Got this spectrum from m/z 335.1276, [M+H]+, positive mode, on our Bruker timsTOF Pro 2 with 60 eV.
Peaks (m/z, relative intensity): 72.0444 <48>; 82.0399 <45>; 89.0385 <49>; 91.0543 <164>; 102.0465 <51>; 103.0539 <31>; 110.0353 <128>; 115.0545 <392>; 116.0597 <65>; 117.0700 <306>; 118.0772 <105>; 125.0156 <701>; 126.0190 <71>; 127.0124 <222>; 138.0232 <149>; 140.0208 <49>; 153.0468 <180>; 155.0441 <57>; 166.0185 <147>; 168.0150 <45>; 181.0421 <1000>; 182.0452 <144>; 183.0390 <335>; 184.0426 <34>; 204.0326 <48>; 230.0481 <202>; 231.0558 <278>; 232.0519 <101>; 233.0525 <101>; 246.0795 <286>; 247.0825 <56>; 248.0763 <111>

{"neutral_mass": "334.1197", "precursor_ion": "C16H20ClN4O2+", "fragments": "246.0795 C13H13ClN3+; 181.0421 C10H10ClO+; 125.0156 C7H6Cl+; 117.0700 C9H9+; 115.0545 C9H7+", "diagnostic_ions": "125.0156 = chlorobenzyl, 91.0543 = benzyl/tropylium", "formula": "C16H19ClN4O2", "rdbe": "9", "groups": "amide, benzene ring, pyrazole, aryl chloride", "smiles": "CC(C)c1ccc(C(=O)Nc2ccn(CCC(N)=O)n2)cc1Cl"}
